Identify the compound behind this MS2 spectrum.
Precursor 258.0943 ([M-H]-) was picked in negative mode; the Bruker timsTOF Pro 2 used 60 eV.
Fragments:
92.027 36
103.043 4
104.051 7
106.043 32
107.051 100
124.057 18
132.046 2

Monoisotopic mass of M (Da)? 259.1009. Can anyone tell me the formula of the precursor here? C15H13FNO2-. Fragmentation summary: 124.057 C7H7FN-, 92.027 C6H4O-. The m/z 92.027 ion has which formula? C6H4O-. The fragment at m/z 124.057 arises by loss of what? C8H6O2. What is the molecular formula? C15H14FNO2. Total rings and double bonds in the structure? 9. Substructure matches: amide, phenol, benzene ring, aryl fluoride. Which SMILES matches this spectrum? Cc1cc(O)cc(C(=O)Nc2ccc(C)c(F)c2)c1.
